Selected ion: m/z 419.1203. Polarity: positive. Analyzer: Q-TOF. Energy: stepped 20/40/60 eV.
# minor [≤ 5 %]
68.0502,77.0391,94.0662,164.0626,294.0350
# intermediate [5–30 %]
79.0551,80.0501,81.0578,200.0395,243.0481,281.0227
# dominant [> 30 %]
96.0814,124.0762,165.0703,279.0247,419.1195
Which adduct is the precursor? [M+H]+. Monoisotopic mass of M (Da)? 418.1118. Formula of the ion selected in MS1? C21H24ClN2O3S+. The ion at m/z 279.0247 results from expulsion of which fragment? C7H12N2O. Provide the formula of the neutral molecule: C21H23ClN2O3S. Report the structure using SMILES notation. CCc1onc(C)c1CNC(c1ccc(Cl)cc1)c1cccc(S(C)(=O)=O)c1. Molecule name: [(4-chlorophenyl)(3-methanesulfonylphenyl)methyl][(5-ethyl-3-methyl-1,2-oxazol-4-yl)methyl]amine.
